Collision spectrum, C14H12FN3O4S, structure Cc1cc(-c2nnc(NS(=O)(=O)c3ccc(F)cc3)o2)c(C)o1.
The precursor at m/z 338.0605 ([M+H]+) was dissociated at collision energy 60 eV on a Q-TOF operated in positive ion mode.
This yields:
178.061:28 164.046:9 138.055:22 136.051:8 135.056:18 123.044:36 122.060:8 121.040:10 120.045:21 110.060:14 109.028:6 106.030:4 95.030:100 94.029:13 93.045:4 92.049:4 81.033:8 80.050:4 75.023:18 74.016:11
